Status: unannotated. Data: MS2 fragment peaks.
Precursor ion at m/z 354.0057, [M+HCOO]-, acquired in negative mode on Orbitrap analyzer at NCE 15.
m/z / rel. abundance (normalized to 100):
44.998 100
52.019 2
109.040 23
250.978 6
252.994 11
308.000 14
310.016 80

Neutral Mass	309.0072
Precursor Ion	C14H10Cl2N3O4-
Fragments	310.016 C13H10Cl2N3O2-, 308.000 C13H8Cl2N3O2-, 109.040 C5H5N2O-
Neutral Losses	CH2O2 (formic acid from the adduct) to 308.000
Formula	C13H9Cl2N3O2
Rdbe	10
Groups	nitrile; benzene ring; pyrimidine; aryl chloride
Smiles	Cn1c(=O)c(C#N)cn(Cc2ccc(Cl)c(Cl)c2)c1=O
